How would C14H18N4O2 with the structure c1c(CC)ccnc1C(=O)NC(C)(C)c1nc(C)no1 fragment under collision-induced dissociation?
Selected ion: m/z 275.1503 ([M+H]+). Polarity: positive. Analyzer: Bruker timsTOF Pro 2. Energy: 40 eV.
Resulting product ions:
(77.040 5) [C6H5+]
(79.055 6)
(106.066 100) [C7H8N+]
(124.076 6)
(133.077 4) [C8H9N2+]
(134.061 7) [C8H8NO+]
(191.119 3) [C11H15N2O+]
CCS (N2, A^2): 168.7
